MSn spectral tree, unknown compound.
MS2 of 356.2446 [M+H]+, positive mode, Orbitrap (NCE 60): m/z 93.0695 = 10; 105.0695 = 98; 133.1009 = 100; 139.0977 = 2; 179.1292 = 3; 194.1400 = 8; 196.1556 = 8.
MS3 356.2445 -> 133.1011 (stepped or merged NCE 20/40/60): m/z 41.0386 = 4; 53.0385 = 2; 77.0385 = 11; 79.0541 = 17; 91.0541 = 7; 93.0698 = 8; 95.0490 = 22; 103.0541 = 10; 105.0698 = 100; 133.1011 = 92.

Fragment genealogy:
C20H30N5O+ -(C10H17N5O)-> C10H13+
1. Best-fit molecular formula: C20H29N5O
2. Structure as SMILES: Cc1ccc(C(C)(C)C(=O)N2CCC(c3nc(N(C)C)n[nH]3)CC2)cc1
